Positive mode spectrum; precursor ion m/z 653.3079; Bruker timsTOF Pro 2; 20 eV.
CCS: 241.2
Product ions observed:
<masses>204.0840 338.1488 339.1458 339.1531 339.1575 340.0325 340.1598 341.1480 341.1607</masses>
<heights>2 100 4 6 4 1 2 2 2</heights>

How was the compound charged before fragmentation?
[2M+Na]+
Theoretical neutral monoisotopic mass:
315.1583
Deduce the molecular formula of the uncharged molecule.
C17H21N3O3
